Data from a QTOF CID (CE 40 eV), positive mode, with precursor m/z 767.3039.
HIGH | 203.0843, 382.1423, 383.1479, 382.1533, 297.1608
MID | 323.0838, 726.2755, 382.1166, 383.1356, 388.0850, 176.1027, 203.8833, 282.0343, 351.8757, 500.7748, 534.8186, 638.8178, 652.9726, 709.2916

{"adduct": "[2M+H]+", "formula": "C20H21N3O5", "fragments": "297.1608 C18H21N2O2+", "rdbe": "12", "name": "N-[2-(1,3-dioxaindan-5-yloxy)ethyl]-1,2-dimethyl-3-oxo-1,2,3,4-tetrahydroquinoxaline-6-carboxamide", "smiles": "CC1C(=O)Nc2cc(C(=O)NCCOc3ccc4c(c3)OCO4)ccc2N1C"}
